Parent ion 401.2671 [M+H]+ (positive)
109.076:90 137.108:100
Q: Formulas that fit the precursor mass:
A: C23H35F3O2 (+2.3 ppm), C21H32N6O2 (+2.9 ppm), C16H33ClN10 (+5.0 ppm); 45 CHNOPSFCl formulas within 10 ppm
Q: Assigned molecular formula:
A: C21H32N6O2
Q: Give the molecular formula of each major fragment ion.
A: 137.108 C8H13N2+, 109.076 C6H9N2+
Q: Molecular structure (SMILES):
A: CCn1nc(C)c(CN2CCCC(n3ncc(N4CCOCC4)cc3=O)C2)c1C
Q: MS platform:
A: Bruker timsTOF Pro 2
Q: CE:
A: 60 eV
Q: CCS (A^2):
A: 203.9
